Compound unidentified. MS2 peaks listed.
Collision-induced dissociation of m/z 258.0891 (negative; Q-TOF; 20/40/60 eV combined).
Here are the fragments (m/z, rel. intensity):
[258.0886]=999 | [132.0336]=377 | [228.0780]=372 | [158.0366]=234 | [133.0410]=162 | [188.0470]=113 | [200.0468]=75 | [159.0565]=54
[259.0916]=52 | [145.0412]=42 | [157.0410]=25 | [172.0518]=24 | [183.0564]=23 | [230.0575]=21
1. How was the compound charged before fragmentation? [M-H]-
2. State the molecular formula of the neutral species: C13H13N3O3
3. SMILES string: O=C(c1ccc2[nH]c(=O)[nH]c2c1)N1CCC12COC2
